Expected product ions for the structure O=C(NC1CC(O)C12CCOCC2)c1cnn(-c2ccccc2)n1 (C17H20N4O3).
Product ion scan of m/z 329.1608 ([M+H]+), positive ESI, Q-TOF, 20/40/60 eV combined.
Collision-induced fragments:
77.040 9
89.039 7
93.071 7
105.071 11
116.050 8
117.046 14
123.081 17
172.051 100
189.078 17
201.078 5
311.151 10
329.162 14
